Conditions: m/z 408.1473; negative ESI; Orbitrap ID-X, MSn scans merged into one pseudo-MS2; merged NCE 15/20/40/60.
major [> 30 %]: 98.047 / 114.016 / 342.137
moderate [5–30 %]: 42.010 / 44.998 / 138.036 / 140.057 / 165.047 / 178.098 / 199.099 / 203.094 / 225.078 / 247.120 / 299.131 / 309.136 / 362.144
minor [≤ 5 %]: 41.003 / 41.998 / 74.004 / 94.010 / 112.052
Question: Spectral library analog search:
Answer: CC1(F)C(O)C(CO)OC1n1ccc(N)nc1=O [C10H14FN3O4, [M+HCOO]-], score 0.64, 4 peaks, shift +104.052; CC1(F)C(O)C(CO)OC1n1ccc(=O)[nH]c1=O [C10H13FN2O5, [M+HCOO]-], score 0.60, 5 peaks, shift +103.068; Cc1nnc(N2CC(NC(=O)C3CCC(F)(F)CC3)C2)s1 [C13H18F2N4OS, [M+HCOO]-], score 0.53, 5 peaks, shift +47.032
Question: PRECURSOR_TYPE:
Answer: [M+HCOO]-
Question: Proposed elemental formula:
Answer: C17H19F2N5O2
Question: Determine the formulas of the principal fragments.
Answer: 362.144 C17H18F2N5O2-, 342.137 C17H17FN5O2-, 309.136 C17H17N4O2-, 247.120 C12H15N4O2-, 114.016 C5H2F2N-
Question: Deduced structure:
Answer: CCn1nc2c(cc1=O)CN(C(=O)NC(C)c1c(F)cncc1F)CC2
